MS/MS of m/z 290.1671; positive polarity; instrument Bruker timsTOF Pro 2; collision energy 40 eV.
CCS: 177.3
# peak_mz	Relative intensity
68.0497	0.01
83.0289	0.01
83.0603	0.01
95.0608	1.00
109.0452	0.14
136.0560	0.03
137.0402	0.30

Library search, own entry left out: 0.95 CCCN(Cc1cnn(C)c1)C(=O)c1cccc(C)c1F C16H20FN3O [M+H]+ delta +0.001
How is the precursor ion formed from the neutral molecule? [M+H]+
Identify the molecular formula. C16H20FN3O
Give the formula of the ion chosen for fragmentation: C16H21FN3O+
Can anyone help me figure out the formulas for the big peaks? 137.0402 C8H6FO+; 109.0452 C7H6F+; 95.0608 C5H7N2+
Notes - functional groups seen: amide, benzene ring, pyrazole, aryl fluoride
Identify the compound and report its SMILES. CCCN(Cc1cnn(C)c1)C(=O)c1cc(C)cc(F)c1
